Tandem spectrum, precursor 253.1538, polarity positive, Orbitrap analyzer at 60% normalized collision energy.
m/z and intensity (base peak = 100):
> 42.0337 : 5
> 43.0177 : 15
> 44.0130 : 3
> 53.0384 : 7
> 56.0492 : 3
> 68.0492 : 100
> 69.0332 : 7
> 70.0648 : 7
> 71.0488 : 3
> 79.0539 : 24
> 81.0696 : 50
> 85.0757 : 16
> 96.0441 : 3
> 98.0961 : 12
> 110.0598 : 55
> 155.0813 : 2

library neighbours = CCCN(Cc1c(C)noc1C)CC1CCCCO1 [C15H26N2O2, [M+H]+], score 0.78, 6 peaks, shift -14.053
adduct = [M+H]+
formula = C13H20N2O3
fragments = 110.0598 C6H8NO+; 98.0961 C6H12N+; 81.0696 C6H9+; 79.0539 C6H7+; 70.0648 C4H8N+; 68.0492 C4H6N+; 53.0384 C4H5+; 43.0177 C2H3O+
smiles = C1CCCC1(CO)NC(=O)Cc1c(C)noc1C
